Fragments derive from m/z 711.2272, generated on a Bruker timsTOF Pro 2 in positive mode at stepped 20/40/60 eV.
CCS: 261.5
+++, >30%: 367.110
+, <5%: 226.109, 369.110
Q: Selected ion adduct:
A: [2M+Na]+
Q: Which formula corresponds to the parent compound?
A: C18H20N2O3S
